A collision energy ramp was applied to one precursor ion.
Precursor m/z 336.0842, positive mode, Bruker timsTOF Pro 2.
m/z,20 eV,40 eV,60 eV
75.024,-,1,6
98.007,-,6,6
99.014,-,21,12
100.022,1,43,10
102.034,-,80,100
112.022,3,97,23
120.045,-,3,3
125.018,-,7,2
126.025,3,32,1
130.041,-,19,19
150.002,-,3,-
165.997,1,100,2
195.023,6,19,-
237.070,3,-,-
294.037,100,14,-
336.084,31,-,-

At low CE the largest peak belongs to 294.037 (C12H12N3O2S2+); by high CE, 102.034 (C7H4N+) is largest.
Give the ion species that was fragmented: [M+H]+
What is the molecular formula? C15H17N3O2S2
What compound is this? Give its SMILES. CC(C)N(CCc1nccs1)S(=O)(=O)c1ccc(C#N)cc1
